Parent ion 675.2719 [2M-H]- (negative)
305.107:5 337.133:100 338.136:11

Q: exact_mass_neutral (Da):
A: 338.1397
Q: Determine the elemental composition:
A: C17H23ClN2O3
Q: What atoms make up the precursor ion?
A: C34H45Cl2N4O6-
Q: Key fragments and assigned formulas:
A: 337.133 C17H22ClN2O3-; 305.107 C16H18ClN2O2-
Q: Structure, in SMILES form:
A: COc1ccc(Cl)c(N2CCN(CC3(CC(=O)O)CC3)CC2)c1
Q: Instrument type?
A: Bruker timsTOF Pro 2
Q: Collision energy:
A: 40 eV
Q: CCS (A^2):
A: 253.1
